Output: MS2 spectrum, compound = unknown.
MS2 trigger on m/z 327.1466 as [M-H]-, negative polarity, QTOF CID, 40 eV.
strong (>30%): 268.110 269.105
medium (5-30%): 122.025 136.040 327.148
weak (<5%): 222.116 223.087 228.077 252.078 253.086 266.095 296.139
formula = C17H20N4O3
smiles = O=[N+]([O-])c1ccc(CN2CCc3nc[nH]c3C23CCOCC3)cc1
